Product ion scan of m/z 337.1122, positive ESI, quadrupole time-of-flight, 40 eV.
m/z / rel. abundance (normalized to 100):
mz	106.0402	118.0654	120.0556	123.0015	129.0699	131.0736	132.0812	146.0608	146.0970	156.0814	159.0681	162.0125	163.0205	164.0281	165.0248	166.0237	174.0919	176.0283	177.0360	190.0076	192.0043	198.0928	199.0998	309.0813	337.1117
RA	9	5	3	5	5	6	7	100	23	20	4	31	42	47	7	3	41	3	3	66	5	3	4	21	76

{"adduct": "[M+H]+", "formula": "C18H16N4OS", "smiles": "Cc1cccc2c1N(C(=O)c1cnc(-c3ncccn3)s1)CCC2"}
